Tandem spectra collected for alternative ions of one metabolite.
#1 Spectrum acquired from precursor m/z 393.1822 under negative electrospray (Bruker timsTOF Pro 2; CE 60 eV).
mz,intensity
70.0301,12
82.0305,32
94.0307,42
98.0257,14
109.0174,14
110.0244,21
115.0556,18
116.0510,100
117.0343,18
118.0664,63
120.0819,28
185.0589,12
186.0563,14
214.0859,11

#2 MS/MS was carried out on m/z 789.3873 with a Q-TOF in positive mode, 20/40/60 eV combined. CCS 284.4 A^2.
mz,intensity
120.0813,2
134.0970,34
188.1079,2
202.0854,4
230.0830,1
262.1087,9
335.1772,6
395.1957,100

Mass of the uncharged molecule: 394.1895 from 393.1822 as [M-H]-, 394.1900 from 789.3873 as [2M+H]+.
Which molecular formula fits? C23H26N2O4
Annotated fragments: from the [2M+H]+ precursor, 395.1957 C23H27N2O4+; 335.1772 C21H23N2O2+; 262.1087 C14H16NO4+; 202.0854 C12H12NO2+; 134.0970 C9H12N+
Suggested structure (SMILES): COC(=O)C(Cc1ccccc1)NC(=O)C1CC(=O)N(c2cccc(C)c2C)C1
